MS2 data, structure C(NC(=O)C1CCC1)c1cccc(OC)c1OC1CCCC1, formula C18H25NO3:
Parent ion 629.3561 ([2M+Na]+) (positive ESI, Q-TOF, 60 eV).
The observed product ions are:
122.057 22
159.042 231
174.054 23
258.111 263
326.172 999
